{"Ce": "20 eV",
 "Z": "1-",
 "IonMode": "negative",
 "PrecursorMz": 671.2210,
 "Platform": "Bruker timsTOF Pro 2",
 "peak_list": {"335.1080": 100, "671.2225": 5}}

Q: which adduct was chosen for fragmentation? [2M-H]-. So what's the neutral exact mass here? 336.1144. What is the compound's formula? C16H20N2O4S. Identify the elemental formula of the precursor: C32H39N4O8S2-.
